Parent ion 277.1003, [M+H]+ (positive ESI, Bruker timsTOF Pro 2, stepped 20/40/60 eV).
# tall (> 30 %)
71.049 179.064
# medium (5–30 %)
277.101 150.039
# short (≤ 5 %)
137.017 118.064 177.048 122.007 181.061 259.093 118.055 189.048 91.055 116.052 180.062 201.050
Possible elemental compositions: C14H16N2O2S (-0.8 ppm), C9H16F4N2OS (+3.9 ppm), C9H11F3N6O (-5.9 ppm); 36 CHNOPSFCl formulas within 10 ppm
Chemical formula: C14H16N2O2S
Formula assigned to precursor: C14H17N2O2S+
Predicted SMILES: N#Cc1c(NC(=O)C2CCCO2)sc2c1CCCC2
